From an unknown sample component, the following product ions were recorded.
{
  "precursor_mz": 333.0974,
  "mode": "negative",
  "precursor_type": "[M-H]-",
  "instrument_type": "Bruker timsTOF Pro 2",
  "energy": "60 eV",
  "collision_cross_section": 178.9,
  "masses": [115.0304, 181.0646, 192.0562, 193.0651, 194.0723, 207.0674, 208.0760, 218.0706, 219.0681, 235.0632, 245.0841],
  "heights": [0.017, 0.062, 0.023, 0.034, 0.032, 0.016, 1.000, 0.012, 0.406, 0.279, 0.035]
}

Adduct [M-H]- -> M = 333.0974 + 1.0073 = 334.1047 Da
Taking C16H13F3N4O from the 82 candidates at 10 ppm (+1.6 ppm error, RDBE 11).
Taking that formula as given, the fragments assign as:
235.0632 C13H7N4O-, loss of C3H5F3
219.0681 C13H7N4-, loss of C3H5F3O
194.0723 C12H8N3-, loss of C4H4F3NO
Putative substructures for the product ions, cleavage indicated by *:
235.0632 *C(=O)Nc1ccc2[nH]c(-c3ccccn3)nc2c1
194.0723 *c1ccc2[nH]c(-c3ccccn3)nc2c1
The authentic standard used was 4,4,4-trifluoro-N-[2-(pyridin-2-yl)-1H-1,3-benzodiazol-5-yl]butanamide, C16H13F3N4O, SMILES FC(F)(F)CCC(=O)Nc1ccc2[nH]c(-c3ccccn3)nc2c1.
